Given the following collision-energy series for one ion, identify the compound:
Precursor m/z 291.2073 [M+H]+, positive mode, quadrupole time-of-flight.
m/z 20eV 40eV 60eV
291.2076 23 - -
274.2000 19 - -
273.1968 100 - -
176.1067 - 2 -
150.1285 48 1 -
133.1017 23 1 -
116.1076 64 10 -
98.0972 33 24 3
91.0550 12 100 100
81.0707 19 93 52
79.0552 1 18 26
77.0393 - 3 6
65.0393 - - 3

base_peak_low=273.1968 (C17H25N2O+); base_peak_high=91.0550 (C7H7+)
Q: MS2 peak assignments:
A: 273.1968 C17H25N2O+, 150.1285 C10H16N+, 133.1017 C10H13+, 116.1076 C6H14NO+, 98.0972 C6H12N+, 91.0550 C7H7+, 81.0707 C6H9+, 79.0552 C6H7+
Q: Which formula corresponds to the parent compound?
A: C17H26N2O2
Q: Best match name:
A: 3-[(3-hydroxycyclopentyl)methyl]-1-(2-phenylbutyl)urea
Q: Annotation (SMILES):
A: CCC(CNC(=O)NCC1CCC(O)C1)c1ccccc1
